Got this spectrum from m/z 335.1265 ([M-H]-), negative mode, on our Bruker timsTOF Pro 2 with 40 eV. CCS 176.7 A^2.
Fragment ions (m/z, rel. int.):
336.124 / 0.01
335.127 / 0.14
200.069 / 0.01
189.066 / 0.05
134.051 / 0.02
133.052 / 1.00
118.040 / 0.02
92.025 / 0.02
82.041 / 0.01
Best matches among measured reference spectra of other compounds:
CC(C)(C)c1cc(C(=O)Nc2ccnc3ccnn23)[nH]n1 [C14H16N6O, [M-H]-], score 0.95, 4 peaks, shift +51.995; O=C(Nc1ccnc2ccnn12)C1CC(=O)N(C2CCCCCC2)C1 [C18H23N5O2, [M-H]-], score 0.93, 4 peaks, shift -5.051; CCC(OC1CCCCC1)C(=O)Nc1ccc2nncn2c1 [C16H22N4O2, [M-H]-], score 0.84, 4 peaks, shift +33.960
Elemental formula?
C17H16N6O2
Parent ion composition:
C17H15N6O2-
Give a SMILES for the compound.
O=C1CC(C(=O)Nc2ccnc3ccnn23)CN1Cc1ccccn1
